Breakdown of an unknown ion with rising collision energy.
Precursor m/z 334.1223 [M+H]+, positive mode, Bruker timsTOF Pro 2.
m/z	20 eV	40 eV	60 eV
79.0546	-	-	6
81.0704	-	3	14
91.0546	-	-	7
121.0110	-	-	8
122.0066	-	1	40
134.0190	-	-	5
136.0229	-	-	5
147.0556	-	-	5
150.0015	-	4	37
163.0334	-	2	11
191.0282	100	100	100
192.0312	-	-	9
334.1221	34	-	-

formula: C16H19N3O3S
smiles: Cn1cc(C(=O)NC2CCC(C(=O)O)CC2)c(-c2cccs2)n1
